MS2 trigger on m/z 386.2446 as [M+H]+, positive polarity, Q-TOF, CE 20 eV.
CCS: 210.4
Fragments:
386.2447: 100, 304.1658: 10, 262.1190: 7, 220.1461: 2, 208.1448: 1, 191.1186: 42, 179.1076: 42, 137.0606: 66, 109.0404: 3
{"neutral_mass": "385.2365", "formula": "C22H31N3O3", "groups": "amide; methoxy; benzene ring; pyrazole", "smiles": "COc1cc(CNC(=O)c2cnn(C3CCCCC3)c2C)ccc1OC(C)C", "name": "1-cyclohexyl-N-{[3-methoxy-4-(propan-2-yloxy)phenyl]methyl}-5-methyl-1H-pyrazole-4-carboxamide"}
